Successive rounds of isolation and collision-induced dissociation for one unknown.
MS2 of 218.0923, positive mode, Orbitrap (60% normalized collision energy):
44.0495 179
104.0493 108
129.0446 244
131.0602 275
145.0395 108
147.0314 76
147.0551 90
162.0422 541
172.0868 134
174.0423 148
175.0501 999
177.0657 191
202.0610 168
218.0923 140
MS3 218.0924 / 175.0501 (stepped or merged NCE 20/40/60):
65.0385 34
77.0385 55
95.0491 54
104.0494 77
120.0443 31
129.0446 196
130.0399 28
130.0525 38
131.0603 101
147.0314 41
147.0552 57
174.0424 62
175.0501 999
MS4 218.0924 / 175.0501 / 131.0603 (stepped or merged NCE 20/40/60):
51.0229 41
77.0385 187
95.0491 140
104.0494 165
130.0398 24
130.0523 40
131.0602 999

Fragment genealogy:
C11H12N3O2+, minus C2H5N gives C9H7N2O2+, minus CO2 gives C8H7N2+
ADDUCT	[M+H]+
FORMULA	C11H11N3O2
SMILES	CN(C)c1ncnc2cc(C(=O)O)ccc12
